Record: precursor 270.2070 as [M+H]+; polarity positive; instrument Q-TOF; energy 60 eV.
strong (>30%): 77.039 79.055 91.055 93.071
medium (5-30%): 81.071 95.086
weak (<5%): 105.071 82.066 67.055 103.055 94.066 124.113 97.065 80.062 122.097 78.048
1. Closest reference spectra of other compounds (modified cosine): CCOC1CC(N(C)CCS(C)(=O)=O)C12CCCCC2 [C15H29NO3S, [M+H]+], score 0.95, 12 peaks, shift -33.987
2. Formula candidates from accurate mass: C15H27NO3 (+2.3 ppm), C13H24FN5 (-6.9 ppm), C8H24FN7O2 (+8.1 ppm)
3. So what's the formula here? C15H27NO3
4. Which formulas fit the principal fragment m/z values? 93.071 C7H9+, 91.055 C7H7+, 81.071 C6H9+, 79.055 C6H7+, 77.039 C6H5+
5. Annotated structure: CCOC1CC(N(C)CCC(=O)O)C12CCCCC2
